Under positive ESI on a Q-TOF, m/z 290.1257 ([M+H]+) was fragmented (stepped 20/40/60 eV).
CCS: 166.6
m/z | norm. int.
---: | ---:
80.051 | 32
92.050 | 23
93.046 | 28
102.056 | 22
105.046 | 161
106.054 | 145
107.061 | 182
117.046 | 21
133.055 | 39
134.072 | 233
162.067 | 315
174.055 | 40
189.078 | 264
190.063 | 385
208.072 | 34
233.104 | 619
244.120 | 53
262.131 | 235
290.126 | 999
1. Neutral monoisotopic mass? 289.1175
2. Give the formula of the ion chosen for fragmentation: C13H16N5O3+
3. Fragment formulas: 233.104 C11H13N4O2+; 190.063 C9H8N3O2+; 162.067 C8H8N3O+
4. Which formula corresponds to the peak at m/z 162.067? C8H8N3O+
5. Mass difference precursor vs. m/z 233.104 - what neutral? C2H3NO
6. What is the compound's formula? C13H15N5O3
7. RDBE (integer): 9
8. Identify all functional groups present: amide; lactam; pyridine; piperazine; pyrazole
9. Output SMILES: Cc1cc(C(=O)N2CCNC(=O)C2)c2c(=O)[nH]n(C)c2n1
